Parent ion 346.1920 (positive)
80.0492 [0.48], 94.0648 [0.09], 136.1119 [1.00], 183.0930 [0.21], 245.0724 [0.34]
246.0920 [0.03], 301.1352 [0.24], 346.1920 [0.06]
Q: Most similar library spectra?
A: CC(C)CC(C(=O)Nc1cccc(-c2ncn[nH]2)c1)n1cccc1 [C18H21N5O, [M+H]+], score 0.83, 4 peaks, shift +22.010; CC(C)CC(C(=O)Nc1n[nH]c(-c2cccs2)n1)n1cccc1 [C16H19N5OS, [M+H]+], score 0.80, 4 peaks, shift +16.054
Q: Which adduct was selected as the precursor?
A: [M+H]+
Q: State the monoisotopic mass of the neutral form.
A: 345.1853
Q: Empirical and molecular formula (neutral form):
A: C19H24FN3O2
Q: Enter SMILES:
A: CC(C)CC(C(=O)Nc1ccc(F)c(C(=O)N(C)C)c1)n1cccc1
Q: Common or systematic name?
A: 2-fluoro-N,N-dimethyl-5-{[4-methyl-2-(1H-pyrrol-1-yl)pentanoyl]amino}benzamide
Q: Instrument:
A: Orbitrap ID-X
Q: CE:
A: NCE 30%
